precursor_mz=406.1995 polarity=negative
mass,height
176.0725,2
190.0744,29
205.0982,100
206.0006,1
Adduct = [M+HCOO]-
Neutral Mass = 361.2002
Formula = C19H27N3O4
Fragments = 205.0982 C11H13N2O2-
Smiles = COC(=O)c1ccc(CNC(=O)NC2CCCCC2OC)nc1C1CC1
Instrument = Bruker timsTOF Pro 2
Collision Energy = 40 eV
Ccs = 222.9
